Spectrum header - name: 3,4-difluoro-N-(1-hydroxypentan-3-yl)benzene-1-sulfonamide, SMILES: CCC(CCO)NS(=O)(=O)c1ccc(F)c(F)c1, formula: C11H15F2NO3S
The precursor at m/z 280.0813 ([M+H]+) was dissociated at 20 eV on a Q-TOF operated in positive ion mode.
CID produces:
69.0705 8 C5H9+
113.0219 5
141.0261 2
176.9827 100 C6H3F2O2S+
194.0080 45 C6H6F2NO2S+
206.0081 5 C7H6F2NO2S+
234.0401 38 C9H10F2NO2S+
262.0711 4 C11H14F2NO2S+
CCS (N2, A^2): 154.5
